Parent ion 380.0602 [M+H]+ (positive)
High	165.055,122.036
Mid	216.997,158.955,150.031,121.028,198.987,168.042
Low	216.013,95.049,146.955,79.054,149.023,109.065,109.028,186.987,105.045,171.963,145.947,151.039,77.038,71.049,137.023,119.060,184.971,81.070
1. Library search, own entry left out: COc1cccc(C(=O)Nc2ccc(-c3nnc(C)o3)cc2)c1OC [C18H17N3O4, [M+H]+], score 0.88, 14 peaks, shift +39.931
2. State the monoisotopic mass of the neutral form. 379.0532
3. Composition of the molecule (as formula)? C16H18BrN3O3
4. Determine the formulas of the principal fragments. 165.055 C9H9O3+, 158.955 C4H4BrN2+, 122.036 C7H6O2+
5. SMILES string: C(=O)(c1cccc(OC)c1OC)N1CC(Cn2cc(Br)cn2)C1
6. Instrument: Orbitrap ID-X
7. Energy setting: NCE 60
